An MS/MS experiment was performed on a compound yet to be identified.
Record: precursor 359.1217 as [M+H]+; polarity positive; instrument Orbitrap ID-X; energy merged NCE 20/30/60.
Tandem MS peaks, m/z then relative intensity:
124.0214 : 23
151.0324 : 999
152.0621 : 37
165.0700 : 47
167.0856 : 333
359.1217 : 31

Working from [M+H]+: M = 359.1217 - 1.0073 = 358.1144 Da.
Formula: C22H18N2OS, +1.2 ppm, RDBE 15 (one of 52 candidates at 5 ppm).
Candidate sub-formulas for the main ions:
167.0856 C13H11+, loss of C9H8N2OS
165.0700 C13H9+, loss of C9H10N2OS
151.0324 C7H7N2S+, loss of C15H12O
Annotated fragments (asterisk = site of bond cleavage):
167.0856 *C(c1ccccc1)c1ccccc1
165.0700 *C(c1ccccc1)c1ccccc1
151.0324 *Nc1nc2ccccc2s1
Chemical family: Benzene and substituted derivatives / Diphenylmethanes
Thus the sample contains IGS-1.76 (C22H18N2OS), drawn as O=C(CC(c1ccccc1)c1ccccc1)Nc1nc2ccccc2s1.
